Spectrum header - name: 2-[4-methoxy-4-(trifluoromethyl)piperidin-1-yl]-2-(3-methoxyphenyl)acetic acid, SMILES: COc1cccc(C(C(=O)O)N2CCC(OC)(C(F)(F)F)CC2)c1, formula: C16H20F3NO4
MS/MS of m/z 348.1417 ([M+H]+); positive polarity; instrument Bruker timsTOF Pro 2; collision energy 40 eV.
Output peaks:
94.0420;13%
109.0655;100%
132.0628;8% <C6H8F2N+>
137.0605;28%
152.0690;25% <C6H9F3N+>
165.0553;67%
184.0952;21% <C7H13F3NO+>
302.1374;20% <C15H19F3NO2+>
Ion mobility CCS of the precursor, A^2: 176.1
